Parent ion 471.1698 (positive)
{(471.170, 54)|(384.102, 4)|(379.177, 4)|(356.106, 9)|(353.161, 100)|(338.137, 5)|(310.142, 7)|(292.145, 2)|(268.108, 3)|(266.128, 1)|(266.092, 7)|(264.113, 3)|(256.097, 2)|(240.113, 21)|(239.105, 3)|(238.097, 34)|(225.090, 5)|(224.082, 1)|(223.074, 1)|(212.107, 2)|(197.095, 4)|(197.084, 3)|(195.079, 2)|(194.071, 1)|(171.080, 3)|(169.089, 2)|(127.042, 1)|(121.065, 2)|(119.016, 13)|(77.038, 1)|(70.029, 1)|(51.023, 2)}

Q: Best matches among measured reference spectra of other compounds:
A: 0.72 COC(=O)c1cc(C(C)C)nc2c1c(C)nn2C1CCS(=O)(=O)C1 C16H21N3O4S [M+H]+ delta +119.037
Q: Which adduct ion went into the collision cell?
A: [M+H]+
Q: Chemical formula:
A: C23H26N4O5S
Q: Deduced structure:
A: COc1ccc(-c2cc(C(=O)N3CCOCC3)c3c(C)nn(C4CCS(=O)(=O)C4)c3n2)cc1
Q: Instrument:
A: Orbitrap ID-X, MSn scans merged into one pseudo-MS2
Q: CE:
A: merged NCE 20/40/45/60
